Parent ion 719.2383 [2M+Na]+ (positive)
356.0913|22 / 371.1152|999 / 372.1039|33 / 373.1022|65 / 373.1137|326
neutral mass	348.1241
formula	C18H21ClN2O3
instrument	Bruker timsTOF Pro 2
collision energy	60 eV
ccs	271.4
